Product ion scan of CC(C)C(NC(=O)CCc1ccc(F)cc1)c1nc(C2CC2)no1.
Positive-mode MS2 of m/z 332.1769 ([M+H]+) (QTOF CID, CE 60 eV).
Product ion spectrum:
**S, > 30 %** 109.045 [C7H6F+], 103.055 [C8H7+]
**M, 5–30 %** 123.061 [C8H8F+], 83.029, 77.039 [C6H5+], 72.081 [C4H10N+]
